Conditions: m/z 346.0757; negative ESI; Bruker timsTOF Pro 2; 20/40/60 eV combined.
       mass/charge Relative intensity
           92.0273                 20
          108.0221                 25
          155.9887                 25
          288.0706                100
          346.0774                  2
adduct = [M-H]-
formula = C17H17NO5S
smiles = Cc1cccc2c1CCN2S(=O)(=O)c1ccc(OCC(=O)O)cc1
